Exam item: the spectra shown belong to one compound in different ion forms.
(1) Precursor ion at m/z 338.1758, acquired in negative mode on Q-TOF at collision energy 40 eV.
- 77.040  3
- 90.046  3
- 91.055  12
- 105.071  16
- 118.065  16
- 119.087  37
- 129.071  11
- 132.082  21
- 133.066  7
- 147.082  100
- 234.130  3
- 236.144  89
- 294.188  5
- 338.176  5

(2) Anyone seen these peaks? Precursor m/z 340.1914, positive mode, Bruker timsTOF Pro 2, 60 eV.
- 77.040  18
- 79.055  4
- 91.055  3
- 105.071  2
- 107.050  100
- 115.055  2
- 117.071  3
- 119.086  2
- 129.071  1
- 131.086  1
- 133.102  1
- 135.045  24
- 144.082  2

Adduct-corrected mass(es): 339.1831 from 338.1758 as [M-H]-; 339.1841 from 340.1914 as [M+H]+.
Formula	C21H25NO3
Fragments	from the [M+H]+ precursor, 135.045 C8H7O2+, 107.050 C7H7O+, 79.055 C6H7+, 77.040 C6H5+
Smiles	Cc1ccc(C)c(C2CN(Cc3ccc(C(=O)O)cc3)C(C)CO2)c1
Name	4-{[2-(2,5-dimethylphenyl)-5-methylmorpholin-4-yl]methyl}benzoic acid
